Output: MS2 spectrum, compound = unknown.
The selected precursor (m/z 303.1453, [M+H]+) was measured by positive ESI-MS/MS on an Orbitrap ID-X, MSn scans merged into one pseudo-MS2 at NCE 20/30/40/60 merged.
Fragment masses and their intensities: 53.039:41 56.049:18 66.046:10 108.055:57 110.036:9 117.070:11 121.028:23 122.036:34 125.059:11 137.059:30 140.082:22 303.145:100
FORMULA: C15H18N4O3
SMILES: COc1ccccc1OCC(=O)N1CC(Cn2ccnn2)C1
